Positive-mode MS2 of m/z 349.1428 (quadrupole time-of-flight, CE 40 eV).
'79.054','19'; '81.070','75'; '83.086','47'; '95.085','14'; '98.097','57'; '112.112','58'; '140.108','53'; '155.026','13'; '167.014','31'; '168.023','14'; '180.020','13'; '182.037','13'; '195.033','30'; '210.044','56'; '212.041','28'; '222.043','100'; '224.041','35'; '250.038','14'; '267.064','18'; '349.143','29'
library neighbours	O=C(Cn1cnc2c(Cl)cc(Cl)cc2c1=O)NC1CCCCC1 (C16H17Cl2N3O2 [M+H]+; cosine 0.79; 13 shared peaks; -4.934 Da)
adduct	[M+H]+
neutral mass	348.1353
formula	C17H21ClN4O2
groups	amide; methoxy; benzene ring; aryl chloride
smiles	COc1cc(-c2cn(CC(=O)NC3CCCCC3)nn2)ccc1Cl
